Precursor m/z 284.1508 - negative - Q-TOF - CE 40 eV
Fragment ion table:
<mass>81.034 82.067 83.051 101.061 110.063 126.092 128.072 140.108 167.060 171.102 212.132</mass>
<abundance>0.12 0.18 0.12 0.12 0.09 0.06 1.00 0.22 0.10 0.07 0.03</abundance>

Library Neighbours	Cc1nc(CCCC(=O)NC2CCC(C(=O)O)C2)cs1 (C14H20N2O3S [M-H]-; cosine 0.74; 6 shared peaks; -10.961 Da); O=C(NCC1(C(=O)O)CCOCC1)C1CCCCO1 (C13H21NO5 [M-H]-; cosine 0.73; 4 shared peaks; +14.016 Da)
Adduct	[M-H]-
Candidate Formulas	C14H23NO5 (+1.6 ppm), C8H24N5O4P (+5.2 ppm), C15H24FNOS (+6.4 ppm), C13H24N3O2P (-8.9 ppm); 13 CHNOPSFCl formulas within 10 ppm
Formula	C14H23NO5
Fragments	140.108 C8H14NO-, 128.072 C6H10NO2-, 82.067 C5H8N-
Smiles	CC(OCC1CCCO1)C(=O)N1CCCC1(C)C(=O)O
